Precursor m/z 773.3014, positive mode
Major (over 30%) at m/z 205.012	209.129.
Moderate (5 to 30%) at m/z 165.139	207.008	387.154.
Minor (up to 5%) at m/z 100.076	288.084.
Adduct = [2M+H]+
Neutral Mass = 386.1464
Formula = C21H23FN2O2S
Smiles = O=C(c1ccc(-c2ccc(F)cc2)s1)N1CCC(N2CCCCC2=O)CC1
Instrument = Bruker timsTOF Pro 2
Collision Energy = 60 eV
Ccs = 272.3
